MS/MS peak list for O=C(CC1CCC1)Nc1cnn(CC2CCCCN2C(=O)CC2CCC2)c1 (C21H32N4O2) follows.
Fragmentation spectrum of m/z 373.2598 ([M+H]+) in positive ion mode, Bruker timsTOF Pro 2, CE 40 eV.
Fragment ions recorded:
277.2032 (2); 194.1548 (100); 166.1235 (9); 98.0967 (10)
